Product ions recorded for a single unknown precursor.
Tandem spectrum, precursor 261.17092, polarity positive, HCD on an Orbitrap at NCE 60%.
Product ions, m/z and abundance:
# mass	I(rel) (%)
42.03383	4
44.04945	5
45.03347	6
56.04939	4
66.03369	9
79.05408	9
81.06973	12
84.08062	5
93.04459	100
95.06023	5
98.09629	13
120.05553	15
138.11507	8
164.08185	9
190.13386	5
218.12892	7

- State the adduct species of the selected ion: [M+H]+
- Top-ranked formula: C14H20N4O
- SMILES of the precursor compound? Cc1nccc(C(=O)N2CCN3CCCCC3C2)n1
